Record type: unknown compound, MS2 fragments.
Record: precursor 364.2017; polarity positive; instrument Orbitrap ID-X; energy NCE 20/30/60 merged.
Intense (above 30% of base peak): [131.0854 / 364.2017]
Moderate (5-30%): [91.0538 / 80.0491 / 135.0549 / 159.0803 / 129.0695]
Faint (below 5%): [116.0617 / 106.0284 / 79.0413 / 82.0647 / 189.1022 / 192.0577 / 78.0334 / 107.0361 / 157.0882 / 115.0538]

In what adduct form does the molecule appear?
[M+H]+
Best-fit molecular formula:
C22H25N3O2
Identify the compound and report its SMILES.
Cc1ccccc1C1(C(=O)NC2CCN(C(=O)c3ccncc3)CC2)CC1
